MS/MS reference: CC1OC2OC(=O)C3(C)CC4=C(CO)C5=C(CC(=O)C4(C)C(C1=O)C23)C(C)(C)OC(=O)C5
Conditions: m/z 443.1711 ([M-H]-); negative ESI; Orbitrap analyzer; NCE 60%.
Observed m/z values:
55.019 <24> 57.034 <36> 83.014 <33> 121.066 <31> 135.082 <42> 137.061 <30> 138.032 <70> 147.082 <26> 151.040 <100> 161.097 <40> 163.076 <48> 173.097 <24>
